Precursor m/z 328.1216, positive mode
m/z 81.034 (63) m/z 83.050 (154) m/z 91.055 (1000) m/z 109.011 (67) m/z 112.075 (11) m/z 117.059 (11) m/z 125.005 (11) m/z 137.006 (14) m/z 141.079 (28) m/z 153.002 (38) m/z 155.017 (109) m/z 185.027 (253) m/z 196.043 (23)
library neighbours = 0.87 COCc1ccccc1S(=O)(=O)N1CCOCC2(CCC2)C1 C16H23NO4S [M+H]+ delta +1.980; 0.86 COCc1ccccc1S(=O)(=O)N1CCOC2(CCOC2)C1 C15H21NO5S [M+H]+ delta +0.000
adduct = [M+H]+
candidate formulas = C15H21NO5S (+0.9 ppm), C16H23ClNO2P (-3.6 ppm), C13H18ClF4N3 (+5.5 ppm); 48 CHNOPSFCl formulas within 10 ppm
formula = C15H21NO5S
fragments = 185.027 C8H9O3S+, 155.017 C7H7O2S+, 109.011 C6H5S+, 91.055 C7H7+, 83.050 C5H7O+
diagnostic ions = 91.055 = benzyl/tropylium
groups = methoxy; sulfonamide; benzene ring; morpholine
smiles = C1CC2(COCCN2S(=O)(=O)c2ccccc2COC)CO1
instrument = Bruker timsTOF Pro 2
collision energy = 40 eV
ccs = 160.9
